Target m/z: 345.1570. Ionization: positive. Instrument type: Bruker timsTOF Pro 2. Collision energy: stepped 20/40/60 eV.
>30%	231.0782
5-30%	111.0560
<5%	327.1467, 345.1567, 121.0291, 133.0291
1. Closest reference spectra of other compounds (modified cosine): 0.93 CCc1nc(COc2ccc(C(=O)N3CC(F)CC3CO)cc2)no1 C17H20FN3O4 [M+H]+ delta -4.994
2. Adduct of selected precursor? [M+H]+
3. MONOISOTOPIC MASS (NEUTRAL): 344.1485
4. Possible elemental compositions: C13H27F2N2O2PS (-0.5 ppm), C17H20N4O4 (+3.7 ppm), C12H26F2N4OS2 (-5.5 ppm), C11H21N8O3P (+6.7 ppm), C14H22ClFN6O (-8.8 ppm); 62 CHNOPSFCl formulas within 10 ppm
5. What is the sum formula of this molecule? C17H20N4O4
6. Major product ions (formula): 327.1467 C17H19N4O3+, 231.0782 C12H11N2O3+, 111.0560 C5H7N2O+
7. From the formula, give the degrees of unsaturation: 10
8. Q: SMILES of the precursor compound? c1(CC)nc(COc2ccc(C(=O)NC3CCN(C)C3=O)cc2)no1
